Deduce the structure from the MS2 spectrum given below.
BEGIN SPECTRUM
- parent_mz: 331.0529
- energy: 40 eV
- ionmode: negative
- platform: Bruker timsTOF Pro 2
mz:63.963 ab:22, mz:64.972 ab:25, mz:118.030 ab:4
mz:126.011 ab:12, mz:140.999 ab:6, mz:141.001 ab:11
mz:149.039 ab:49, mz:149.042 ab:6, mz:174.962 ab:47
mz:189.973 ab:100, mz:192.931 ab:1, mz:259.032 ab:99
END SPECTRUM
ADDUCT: [M-H]-
PRECURSOR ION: C13H16ClN2O4S-
FORMULA: C13H17ClN2O4S
SMILES: O=C(O)CCN1CCN(S(=O)(=O)c2ccccc2Cl)CC1
